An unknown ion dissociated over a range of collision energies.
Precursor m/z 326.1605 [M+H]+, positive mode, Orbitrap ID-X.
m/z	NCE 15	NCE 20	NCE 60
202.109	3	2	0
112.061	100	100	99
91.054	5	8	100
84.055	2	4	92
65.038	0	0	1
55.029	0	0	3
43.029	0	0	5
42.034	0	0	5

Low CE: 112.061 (C3H6N5+) most intense. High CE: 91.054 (C7H7+) most intense.
Question: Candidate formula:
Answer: C17H19N5O2
Question: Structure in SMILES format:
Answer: COc1cc(CNc2nnn(C)n2)ccc1OCc1ccccc1
